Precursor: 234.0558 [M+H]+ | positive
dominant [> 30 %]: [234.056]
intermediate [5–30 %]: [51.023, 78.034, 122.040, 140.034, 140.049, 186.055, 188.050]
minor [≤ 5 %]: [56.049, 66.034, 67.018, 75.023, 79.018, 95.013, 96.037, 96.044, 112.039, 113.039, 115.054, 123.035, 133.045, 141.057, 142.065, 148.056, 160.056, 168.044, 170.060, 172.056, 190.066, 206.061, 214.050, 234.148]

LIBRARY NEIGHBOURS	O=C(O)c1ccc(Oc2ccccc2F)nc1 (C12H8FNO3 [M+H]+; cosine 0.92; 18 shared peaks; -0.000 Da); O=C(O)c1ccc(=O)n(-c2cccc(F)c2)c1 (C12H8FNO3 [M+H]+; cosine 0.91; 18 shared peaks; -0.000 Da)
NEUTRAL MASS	233.0488
FORMULA	C12H8FNO3
NEUTRAL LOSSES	CH2O2 (formic acid (or H2O + CO)) to 188.050
SMILES	O=C(O)c1ccc(=O)n(-c2ccccc2F)c1
INSTRUMENT	Orbitrap ID-X
COLLISION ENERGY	NCE 20/45/60 merged
